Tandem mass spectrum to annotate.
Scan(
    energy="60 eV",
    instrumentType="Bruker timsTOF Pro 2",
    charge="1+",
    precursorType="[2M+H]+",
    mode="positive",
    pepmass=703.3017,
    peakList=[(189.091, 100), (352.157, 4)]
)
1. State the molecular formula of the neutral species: C21H21NO4
2. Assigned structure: O=C(O)C1CN(C(=O)c2ccc(C3CCOCC3)cc2)c2ccccc21
3. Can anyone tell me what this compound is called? 1-[4-(oxan-4-yl)benzoyl]-2,3-dihydro-1H-indole-3-carboxylic acid
